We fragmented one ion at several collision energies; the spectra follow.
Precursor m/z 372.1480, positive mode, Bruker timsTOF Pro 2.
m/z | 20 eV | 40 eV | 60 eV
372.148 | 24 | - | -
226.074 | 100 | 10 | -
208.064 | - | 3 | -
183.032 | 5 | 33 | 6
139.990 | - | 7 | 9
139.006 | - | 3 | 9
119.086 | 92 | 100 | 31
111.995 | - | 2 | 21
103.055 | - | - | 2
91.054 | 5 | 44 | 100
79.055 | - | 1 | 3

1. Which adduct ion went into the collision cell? [M+H]+
2. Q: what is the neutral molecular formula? C20H22ClN3O2
3. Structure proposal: CC(C)(C(=O)N1CCN(C(=O)c2ccc(Cl)cn2)CC1)c1ccccc1
